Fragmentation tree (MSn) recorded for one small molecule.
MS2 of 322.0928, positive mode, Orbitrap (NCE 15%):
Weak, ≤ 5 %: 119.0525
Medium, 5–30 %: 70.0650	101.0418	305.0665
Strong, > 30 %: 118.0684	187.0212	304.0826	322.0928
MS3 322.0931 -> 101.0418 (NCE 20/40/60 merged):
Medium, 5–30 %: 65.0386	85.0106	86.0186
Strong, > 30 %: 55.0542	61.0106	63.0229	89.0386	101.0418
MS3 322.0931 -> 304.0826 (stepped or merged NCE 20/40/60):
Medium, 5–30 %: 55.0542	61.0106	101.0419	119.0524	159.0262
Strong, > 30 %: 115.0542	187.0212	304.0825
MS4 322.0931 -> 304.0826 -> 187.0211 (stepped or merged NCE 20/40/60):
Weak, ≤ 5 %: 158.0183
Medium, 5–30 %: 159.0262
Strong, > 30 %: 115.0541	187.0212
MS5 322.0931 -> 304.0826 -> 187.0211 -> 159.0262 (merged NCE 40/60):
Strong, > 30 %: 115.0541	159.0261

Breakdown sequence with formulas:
C16H20NO2S2+ -(C11H11NO2S)-> C5H9S+
C16H20NO2S2+ -(H2O)-> C16H18NOS2+ -(C5H11NS)-> C11H7OS+ -(CO)-> C10H7S+
1. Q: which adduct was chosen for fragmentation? [M+H]+
2. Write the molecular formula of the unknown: C16H19NO2S2
3. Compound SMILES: CSCCC(O)CNC(=O)c1ccc(-c2ccsc2)cc1
4. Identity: N-[2-hydroxy-4-(methylsulfanyl)butyl]-4-(thiophen-3-yl)benzamide
